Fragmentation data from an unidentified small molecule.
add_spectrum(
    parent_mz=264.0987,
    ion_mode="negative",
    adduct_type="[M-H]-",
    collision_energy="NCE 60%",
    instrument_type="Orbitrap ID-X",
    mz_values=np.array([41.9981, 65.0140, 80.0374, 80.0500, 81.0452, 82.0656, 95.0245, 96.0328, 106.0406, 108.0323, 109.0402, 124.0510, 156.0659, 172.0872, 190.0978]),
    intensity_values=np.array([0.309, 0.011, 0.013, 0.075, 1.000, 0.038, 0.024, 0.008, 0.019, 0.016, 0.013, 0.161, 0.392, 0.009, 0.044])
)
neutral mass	265.1063
precursor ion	C12H14N3O4-
fragments	190.0978 C10H12N3O-; 156.0659 C7H10NO3-; 124.0510 C5H6N3O-; 82.0656 C5H8N-; 81.0452 C4H5N2-; 80.0500 C5H6N-; 41.9981 CNO-
diagnostic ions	41.9981 = cyanate
formula	C12H15N3O4
rdbe	7
groups	carboxylic acid, amide, pyrrolidine, imidazole
smiles	Cc1nc(C(=O)N2CC3COCC3(C(=O)O)C2)c[nH]1
